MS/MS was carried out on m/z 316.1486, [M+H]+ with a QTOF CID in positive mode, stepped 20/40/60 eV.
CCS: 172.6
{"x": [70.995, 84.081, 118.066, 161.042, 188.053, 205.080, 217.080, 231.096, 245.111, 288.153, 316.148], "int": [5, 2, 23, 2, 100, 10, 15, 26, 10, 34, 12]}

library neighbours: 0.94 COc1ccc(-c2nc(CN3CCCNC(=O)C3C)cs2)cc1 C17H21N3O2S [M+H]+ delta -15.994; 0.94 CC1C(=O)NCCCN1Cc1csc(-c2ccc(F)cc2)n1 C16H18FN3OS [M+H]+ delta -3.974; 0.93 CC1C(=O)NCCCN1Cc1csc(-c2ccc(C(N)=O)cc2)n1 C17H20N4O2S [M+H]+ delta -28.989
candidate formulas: C14H22FN3O2S (-1.1 ppm), C17H21N3OS (+2.5 ppm), C16H26ClNOS (-3.3 ppm); 35 CHNOPSFCl formulas within 10 ppm
formula: C17H21N3OS
fragments: 288.153 C16H22N3S+; 245.111 C14H17N2S+; 231.096 C13H15N2S+; 217.080 C12H13N2S+; 205.080 C11H13N2S+; 188.053 C11H10NS+
neutral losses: CO (carbon monoxide) to 288.153
smiles: Cc1ccc(-c2nc(CN3CCCNC(=O)C3C)cs2)cc1
